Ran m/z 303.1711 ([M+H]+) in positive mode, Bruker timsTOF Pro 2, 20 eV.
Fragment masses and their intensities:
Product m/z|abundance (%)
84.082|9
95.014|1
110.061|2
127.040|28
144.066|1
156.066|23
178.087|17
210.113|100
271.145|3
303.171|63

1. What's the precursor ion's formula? C17H23N2O3+
2. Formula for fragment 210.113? C11H16NO3+
3. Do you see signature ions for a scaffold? 84.082 = tetrahydropyridinium (piperidine type)
4. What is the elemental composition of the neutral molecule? C17H22N2O3
5. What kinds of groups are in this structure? ester, amide, methoxy, aniline nitrogen, benzene ring, piperidine
6. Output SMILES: COC(=O)C1(C(=O)N2CCCC(Nc3ccccc3)C2)CC1
7. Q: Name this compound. methyl 1-[3-(phenylamino)piperidine-1-carbonyl]cyclopropane-1-carboxylate
